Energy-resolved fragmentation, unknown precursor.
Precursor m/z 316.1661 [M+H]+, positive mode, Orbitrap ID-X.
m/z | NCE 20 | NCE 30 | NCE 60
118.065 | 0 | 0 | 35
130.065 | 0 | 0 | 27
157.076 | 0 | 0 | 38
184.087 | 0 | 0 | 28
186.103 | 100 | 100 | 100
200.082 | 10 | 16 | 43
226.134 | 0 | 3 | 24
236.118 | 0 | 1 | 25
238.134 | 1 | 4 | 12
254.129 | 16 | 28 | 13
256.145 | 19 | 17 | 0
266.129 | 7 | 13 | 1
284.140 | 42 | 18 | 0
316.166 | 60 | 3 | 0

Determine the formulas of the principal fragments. 284.140 C16H18N3O2+; 266.129 C16H16N3O+; 256.145 C15H18N3O+; 254.129 C15H16N3O+; 238.134 C15H16N3+; 236.118 C15H14N3+; 226.134 C14H16N3+; 200.082 C11H10N3O+
What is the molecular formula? C17H21N3O3
Structure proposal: N(C(=O)C1(OC)CCOCC1)c1cc(C)n(-c2ccccc2)n1
